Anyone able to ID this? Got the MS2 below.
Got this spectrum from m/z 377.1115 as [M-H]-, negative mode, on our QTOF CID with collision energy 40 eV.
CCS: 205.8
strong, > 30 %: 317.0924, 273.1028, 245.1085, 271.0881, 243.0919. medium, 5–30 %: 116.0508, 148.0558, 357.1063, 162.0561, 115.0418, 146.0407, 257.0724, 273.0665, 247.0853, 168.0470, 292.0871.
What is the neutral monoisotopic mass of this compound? 378.1191. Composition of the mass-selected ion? C19H16F3N2O3-. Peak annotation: 317.0924 C19H13N2O3-; 273.1028 C18H13N2O-; 271.0881 C18H11N2O-; 245.1085 C17H13N2-; 243.0919 C17H11N2-. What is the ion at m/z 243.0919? C17H11N2-. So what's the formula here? C19H17F3N2O3. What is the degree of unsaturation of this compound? 11. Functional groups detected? amide; carbamate; benzene ring; trifluoromethyl. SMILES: O=C(Nc1ccccc1CCC(F)(F)F)c1cccc(N2CCOC2=O)c1.
